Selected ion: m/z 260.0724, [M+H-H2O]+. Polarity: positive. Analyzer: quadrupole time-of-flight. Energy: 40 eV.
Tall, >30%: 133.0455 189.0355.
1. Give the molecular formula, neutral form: C14H12FNO4
2. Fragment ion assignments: 189.0355 C11H6FO2+; 133.0455 C9H6F+
3. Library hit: 3-{[5-(4-fluorophenyl)furan-2-yl]formamido}propanoic acid
4. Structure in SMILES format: O=C(O)CCNC(=O)c1ccc(-c2ccc(F)cc2)o1
